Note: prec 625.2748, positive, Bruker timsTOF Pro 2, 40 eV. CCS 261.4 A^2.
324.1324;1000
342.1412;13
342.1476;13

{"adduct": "[2M+Na]+", "formula": "C16H19N3O3", "fragments": "324.1324 C16H19N3NaO3+", "rdbe": "9"}
